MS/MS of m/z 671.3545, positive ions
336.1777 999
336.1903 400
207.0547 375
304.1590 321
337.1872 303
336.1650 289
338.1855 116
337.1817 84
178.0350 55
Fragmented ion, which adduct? [2M+H]+. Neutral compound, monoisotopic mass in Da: 335.1733. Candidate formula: C18H25NO5. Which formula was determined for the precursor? C36H51N2O10+. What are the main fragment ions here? 336.1777 C18H26NO5+. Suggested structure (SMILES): COC1CCCCC1NC(=O)c1cc(C)c(OCC(=O)O)c(C)c1. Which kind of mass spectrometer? Bruker timsTOF Pro 2. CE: 40 eV. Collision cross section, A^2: 251.1.
